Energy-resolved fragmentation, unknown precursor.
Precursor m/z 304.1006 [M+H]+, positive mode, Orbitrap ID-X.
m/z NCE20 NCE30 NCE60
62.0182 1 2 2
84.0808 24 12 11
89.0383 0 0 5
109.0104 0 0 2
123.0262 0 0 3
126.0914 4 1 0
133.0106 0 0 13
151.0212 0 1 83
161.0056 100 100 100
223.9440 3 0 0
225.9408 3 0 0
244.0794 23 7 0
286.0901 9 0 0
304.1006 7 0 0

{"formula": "C16H17NO3S", "smiles": "O=C(O)CC1CCCCN1C(=O)c1cccc2ccsc12"}
